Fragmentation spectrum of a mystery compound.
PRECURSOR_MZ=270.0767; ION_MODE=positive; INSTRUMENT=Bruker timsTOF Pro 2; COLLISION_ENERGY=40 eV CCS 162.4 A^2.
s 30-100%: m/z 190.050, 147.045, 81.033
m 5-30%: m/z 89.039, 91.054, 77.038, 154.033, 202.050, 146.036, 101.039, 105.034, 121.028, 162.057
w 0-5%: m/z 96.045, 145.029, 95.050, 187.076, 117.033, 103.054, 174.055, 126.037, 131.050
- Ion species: [M+H]+
- Calc. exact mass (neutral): 269.0688
- What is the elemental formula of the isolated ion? C15H12NO4+
- Top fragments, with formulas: 202.050 C11H8NO3+, 190.050 C10H8NO3+, 162.057 C9H8NO2+, 147.045 C9H7O2+, 146.036 C9H6O2+, 101.039 C8H5+, 81.033 C5H5O+, 77.038 C6H5+
- Label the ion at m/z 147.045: C9H7O2+
- Neutral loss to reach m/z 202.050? C4H4O
- Any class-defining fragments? 77.038 = phenyl
- What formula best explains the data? C15H11NO4
- Equivalents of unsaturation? 11
- Notes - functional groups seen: amide; benzene ring; furan
- Connectivity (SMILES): O=C(NCc1ccco1)c1cc(=O)c2ccccc2o1
- Library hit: N-[(furan-2-yl)methyl]-4-oxo-4H-chromene-2-carboxamide
